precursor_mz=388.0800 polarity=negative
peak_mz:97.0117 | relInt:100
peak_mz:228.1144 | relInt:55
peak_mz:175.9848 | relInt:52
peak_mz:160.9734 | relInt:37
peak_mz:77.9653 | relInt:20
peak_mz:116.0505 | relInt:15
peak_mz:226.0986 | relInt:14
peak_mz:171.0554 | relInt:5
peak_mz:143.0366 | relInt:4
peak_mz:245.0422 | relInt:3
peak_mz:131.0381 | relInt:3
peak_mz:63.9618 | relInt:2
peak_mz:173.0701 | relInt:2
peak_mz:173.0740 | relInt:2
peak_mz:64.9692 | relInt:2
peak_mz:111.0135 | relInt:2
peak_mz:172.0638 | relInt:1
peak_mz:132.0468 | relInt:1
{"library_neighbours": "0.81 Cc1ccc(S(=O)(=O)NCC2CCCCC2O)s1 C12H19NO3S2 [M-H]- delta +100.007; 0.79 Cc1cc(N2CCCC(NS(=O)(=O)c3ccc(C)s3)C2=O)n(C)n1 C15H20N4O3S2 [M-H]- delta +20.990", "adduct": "[M-H]-", "candidate_formulas": "C13H22F2NO6PS (-0.2 ppm), C18H19N3O3S2 (+1.3 ppm), C14H15F3N5O3P (+2.1 ppm), C12H21ClF5NO3S (+5.6 ppm); 161 CHNOPSFCl formulas within 10 ppm", "formula": "C18H19N3O3S2", "name": "3-{4-[(5-methylthiophen-2-yl)sulfonyl]piperazine-1-carbonyl}-1H-indole", "smiles": "C1CN(C(=O)c2c[nH]c3ccccc23)CCN1S(=O)(=O)c1ccc(C)s1", "instrument": "Bruker timsTOF Pro 2", "collision_energy": "60 eV", "ccs": "185.7"}
